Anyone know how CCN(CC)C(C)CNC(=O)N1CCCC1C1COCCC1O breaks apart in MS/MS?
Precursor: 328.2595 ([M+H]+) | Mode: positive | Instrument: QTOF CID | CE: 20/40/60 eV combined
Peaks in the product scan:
328.260 ... 100%, 255.171 ... 94%, 237.161 ... 6%, 172.134 ... 26%, 167.118 ... 3%, 157.135 ... 98%, 154.124 ... 11%, 153.103 ... 3%, 129.103 ... 11%, 124.113 ... 3%, 114.129 ... 4%, 114.056 ... 5%, 98.061 ... 2%, 81.071 ... 2%, 79.055 ... 2%, 70.066 ... 4%
CCS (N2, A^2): 181.2
